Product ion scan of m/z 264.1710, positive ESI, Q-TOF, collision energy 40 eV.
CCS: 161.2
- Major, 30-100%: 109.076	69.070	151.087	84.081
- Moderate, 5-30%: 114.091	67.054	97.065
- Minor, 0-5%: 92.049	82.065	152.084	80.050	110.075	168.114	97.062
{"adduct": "[M+H]+", "neutral_mass": "263.1634", "precursor_ion": "C14H22N3O2+", "fragments": "151.087 C8H11N2O+; 109.076 C6H9N2+; 69.070 C5H9+", "formula": "C14H21N3O2", "rdbe": "6", "groups": "amide", "name": "N-[1-(5-methyl-1,2,4-oxadiazol-3-yl)cyclopentyl]cyclopentanecarboxamide", "smiles": "Cc1nc(C2(NC(=O)C3CCCC3)CCCC2)no1"}
